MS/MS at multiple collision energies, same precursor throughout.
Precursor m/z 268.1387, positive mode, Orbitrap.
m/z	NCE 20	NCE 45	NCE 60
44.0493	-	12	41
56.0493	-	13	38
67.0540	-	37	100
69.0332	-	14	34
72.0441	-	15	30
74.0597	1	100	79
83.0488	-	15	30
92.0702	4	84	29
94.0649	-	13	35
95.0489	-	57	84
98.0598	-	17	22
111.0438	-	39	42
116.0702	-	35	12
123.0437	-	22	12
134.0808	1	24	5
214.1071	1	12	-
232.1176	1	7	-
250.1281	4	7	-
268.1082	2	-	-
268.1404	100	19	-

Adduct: [M+H]+. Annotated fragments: 214.1071 C10H16NO4+, 134.0808 C5H12NO3+, 123.0437 C7H7O2+, 116.0702 C5H10NO2+, 111.0438 C6H7O2+, 98.0598 C5H8NO+, 94.0649 C6H8N+, 92.0702 C3H10NO2+. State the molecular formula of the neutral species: C10H21NO7. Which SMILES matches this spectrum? OCC(CO)NC1CC(O)(CO)C(O)C(O)C1O. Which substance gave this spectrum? voglibose.
